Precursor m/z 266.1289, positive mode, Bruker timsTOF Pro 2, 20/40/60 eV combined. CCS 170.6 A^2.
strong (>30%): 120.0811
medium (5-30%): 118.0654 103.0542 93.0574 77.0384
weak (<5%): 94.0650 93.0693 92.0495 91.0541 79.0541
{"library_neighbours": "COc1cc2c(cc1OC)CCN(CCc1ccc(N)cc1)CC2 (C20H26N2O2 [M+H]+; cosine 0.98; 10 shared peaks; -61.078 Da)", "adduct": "[M+H]+", "candidate_formulas": "C16H15N3O (+0.4 ppm), C8H17ClFN7 (-0.7 ppm), C8H16F5N3O (+1.0 ppm), C9H12FN9 (+6.2 ppm), C10H17F2N3O3 (-8.2 ppm); 12 CHNOPSFCl formulas within 10 ppm", "formula": "C16H15N3O", "diagnostic_ions": "77.0384 = phenyl", "groups": "amide; aniline nitrogen; nitrile; benzene ring", "smiles": "CC(Nc1ccccc1)C(=O)Nc1cccc(C#N)c1", "name": "N-(3-cyanophenyl)-2-(phenylamino)propanamide"}
